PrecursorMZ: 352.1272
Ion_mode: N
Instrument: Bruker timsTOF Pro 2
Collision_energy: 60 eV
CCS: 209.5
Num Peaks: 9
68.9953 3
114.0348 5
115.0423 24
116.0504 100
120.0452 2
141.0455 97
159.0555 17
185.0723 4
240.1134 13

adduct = [M-H]-
formula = C17H18F3N3O2
smiles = CC(=O)N1CC(NC(=O)c2cccc3[nH]ccc23)CCC1C(F)(F)F
